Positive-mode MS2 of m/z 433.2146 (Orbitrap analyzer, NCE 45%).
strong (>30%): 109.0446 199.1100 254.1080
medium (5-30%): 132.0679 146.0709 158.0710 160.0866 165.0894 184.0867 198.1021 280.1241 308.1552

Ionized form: [M+H]+
Proposed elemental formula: C24H25FN6O
What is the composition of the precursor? C24H26FN6O+
What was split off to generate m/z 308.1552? C5H7N3O
Any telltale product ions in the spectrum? 109.0446 = fluorobenzyl
Functional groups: benzene ring; piperidine; imidazole; pyrimidine; aryl fluoride
Proposed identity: Mizolastine
Which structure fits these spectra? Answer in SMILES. CN(c1nccc(=O)[nH]1)C1CCN(c2nc3ccccc3n2Cc2ccc(F)cc2)CC1
